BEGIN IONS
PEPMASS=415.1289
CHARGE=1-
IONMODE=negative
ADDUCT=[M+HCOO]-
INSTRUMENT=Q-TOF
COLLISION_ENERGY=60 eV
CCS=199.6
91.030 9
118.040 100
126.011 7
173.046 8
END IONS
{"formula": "C18H19ClN6O", "fragments": "173.046 C8H5N4O-; 126.011 C6H5ClN-; 118.040 C6H4N3-; 91.030 C5H3N2-", "rdbe": "12", "smiles": "O=C(NCc1nnc2ccccn12)NC1CCN(c2cccc(Cl)c2)C1"}
